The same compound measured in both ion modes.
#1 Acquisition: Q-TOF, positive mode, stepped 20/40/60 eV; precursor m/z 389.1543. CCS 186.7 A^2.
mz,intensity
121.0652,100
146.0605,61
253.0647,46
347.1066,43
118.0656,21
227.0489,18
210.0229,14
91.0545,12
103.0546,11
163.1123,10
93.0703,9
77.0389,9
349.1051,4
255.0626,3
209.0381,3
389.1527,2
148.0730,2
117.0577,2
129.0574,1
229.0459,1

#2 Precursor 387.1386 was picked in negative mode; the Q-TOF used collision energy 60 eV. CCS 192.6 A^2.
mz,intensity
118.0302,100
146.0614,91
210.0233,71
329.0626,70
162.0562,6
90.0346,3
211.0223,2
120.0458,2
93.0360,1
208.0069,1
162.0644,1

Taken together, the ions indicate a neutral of 388.1470 from 389.1543 as [M+H]+, 388.1459 from 387.1386 as [M-H]-.
Formula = C20H24N2O4S
Fragments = from the [M+H]+ precursor, 347.1066 C17H19N2O4S+, 210.0229 C9H8NO3S+, 146.0605 C9H8NO+, 121.0652 C8H9O+, 118.0656 C8H8N+
Smiles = CC(C)Oc1ccc(C(C)NS(=O)(=O)c2ccc3c(c2)C(=O)NCC3)cc1
